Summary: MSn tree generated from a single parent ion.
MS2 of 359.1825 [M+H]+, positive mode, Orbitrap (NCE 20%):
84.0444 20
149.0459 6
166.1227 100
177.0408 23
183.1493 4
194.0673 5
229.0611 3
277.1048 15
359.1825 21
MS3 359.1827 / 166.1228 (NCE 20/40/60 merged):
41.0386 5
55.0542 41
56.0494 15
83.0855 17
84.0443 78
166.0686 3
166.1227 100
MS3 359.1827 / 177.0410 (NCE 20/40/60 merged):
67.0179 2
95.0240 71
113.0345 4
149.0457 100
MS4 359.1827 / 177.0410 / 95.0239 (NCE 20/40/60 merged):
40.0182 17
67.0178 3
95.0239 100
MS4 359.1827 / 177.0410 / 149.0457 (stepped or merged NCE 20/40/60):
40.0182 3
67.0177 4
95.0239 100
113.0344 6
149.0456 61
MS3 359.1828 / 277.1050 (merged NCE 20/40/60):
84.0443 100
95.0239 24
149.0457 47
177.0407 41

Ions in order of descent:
C17H23N6O3+, minus C7H7N5O2 gives C10H16NO+
C17H23N6O3+, minus C10H18N2O gives C7H5N4O2+, minus C3H2N2O gives C4H3N2O+
C17H23N6O3+, minus C10H18N2O gives C7H5N4O2+, minus CO gives C6H5N4O+
C17H23N6O3+, minus C6H10 gives C11H13N6O3+
Neutral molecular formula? C17H22N6O3. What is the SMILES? O=C(Cn1ncn2nccc2c1=O)NC1CC(=O)N(C2CCCCC2)C1.
